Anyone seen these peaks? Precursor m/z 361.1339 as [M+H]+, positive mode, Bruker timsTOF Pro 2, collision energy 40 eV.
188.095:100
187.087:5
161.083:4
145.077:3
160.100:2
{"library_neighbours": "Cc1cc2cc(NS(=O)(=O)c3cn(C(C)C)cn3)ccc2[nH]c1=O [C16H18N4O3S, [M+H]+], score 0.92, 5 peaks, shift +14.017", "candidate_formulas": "C17H20N4O3S (+2.8 ppm), C12H21ClN8OS (+5.2 ppm), C13H24Cl2F2N4O (-8.1 ppm), C10H25N4O6PS (+9.4 ppm), C17H23F2O4P (-9.9 ppm); 98 CHNOPSFCl formulas within 10 ppm", "formula": "C17H20N4O3S", "rdbe": "10", "smiles": "CCc1cc(=O)c2cc(NS(=O)(=O)c3cn(C(C)C)cn3)ccc2[nH]1"}
